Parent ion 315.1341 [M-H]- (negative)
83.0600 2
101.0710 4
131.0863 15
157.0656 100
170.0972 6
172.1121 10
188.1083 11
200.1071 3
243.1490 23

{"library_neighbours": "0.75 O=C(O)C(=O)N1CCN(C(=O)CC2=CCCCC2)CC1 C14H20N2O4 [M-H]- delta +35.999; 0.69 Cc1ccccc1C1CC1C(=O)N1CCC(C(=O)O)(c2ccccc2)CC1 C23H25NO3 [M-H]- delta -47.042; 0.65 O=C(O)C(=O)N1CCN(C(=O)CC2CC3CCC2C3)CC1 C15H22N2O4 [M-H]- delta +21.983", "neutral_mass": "316.1423", "formula": "C17H20N2O4", "smiles": "O=C(C(=O)O)N1CCN(C(=O)Cc2ccc3c(c2)CCC3)CC1", "name": "2-{4-[2-(2,3-dihydro-1H-inden-5-yl)acetyl]piperazin-1-yl}-2-oxoacetic acid", "instrument": "Bruker timsTOF Pro 2", "collision_energy": "40 eV", "ccs": "190.4"}
